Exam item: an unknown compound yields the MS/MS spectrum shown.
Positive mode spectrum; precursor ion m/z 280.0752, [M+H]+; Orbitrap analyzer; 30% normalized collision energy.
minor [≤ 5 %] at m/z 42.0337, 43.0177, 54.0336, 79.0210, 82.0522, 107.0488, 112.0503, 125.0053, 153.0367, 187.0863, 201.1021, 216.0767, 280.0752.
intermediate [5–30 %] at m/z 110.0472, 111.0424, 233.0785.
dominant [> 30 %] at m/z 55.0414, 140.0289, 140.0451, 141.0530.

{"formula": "C12H13N3O3S", "smiles": "CSc1ccc(OCc2ncc([N+](=O)[O-])n2C)cc1", "name": "Fexinidazole"}
